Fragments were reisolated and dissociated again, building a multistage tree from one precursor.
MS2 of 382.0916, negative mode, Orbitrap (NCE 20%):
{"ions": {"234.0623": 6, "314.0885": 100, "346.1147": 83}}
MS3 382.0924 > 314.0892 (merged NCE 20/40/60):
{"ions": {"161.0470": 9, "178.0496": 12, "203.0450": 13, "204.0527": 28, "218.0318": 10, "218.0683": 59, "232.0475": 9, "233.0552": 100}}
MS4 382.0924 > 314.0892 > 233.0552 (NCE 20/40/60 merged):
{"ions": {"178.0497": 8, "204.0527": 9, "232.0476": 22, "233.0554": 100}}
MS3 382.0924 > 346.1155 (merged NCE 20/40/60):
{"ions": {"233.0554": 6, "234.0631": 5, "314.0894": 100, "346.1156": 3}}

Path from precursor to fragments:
C15H17ClN5O5- -(CH5ClO)-> C14H12N5O4- -(C5H5O)-> C9H7N5O3-
C15H17ClN5O5- -(ClH)-> C15H16N5O5-
Adduct: [M+Cl]-
Formula: C15H17N5O5
Smiles: COC(=O)Cn1c(NCc2ccco2)nc2c1c(=O)n(C)c(=O)n2C
